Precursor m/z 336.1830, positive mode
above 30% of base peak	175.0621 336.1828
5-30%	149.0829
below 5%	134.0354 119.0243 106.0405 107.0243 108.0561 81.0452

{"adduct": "[M+H]+", "formula": "C19H21N5O", "smiles": "Cc1nc2ccc(NC(=O)NCC3(C)Cc4ccccc4C3)cn2n1", "instrument": "Bruker timsTOF Pro 2", "collision_energy": "20/40/60 eV combined", "ccs": "183.8"}
